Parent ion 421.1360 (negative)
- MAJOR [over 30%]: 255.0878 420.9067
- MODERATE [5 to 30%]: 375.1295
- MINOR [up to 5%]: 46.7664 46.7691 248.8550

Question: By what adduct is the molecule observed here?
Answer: [M+HCOO]-
Question: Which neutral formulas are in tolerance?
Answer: C17H20N4O6 (-1.3 ppm), C12H29ClN4O3S2 (+2.2 ppm), C11H29N4O4PS2 (+2.7 ppm); 53 CHNOPSFCl formulas within 5 ppm
Question: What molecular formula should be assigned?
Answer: C17H20N4O6
Question: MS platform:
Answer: Orbitrap ID-X
Question: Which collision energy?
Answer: 20% (normalized)
